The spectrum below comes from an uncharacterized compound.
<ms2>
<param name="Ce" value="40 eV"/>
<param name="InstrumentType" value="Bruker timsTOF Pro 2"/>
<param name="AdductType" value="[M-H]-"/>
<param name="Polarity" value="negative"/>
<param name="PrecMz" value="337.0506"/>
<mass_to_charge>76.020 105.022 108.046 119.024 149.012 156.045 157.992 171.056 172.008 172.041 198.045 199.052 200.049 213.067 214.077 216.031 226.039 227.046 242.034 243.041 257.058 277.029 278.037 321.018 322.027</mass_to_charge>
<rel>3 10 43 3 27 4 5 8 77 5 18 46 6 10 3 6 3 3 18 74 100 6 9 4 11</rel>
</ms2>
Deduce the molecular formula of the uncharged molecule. C14H14N2O6S
Name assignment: 4-methoxy-3-(6-methoxypyridine-3-sulfonamido)benzoic acid
Structural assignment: COc1ccc(S(=O)(=O)Nc2cc(C(=O)O)ccc2OC)cn1
